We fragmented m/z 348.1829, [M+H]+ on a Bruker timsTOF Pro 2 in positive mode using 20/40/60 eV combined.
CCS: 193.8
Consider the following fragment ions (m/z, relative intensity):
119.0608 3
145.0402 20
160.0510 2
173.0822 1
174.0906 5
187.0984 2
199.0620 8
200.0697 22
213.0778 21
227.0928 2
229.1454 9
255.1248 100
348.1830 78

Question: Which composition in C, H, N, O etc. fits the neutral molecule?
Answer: C20H21N5O
Question: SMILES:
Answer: O=C(Nc1ccccc1)Nc1ccc(-c2nnc3n2CCCCC3)cc1
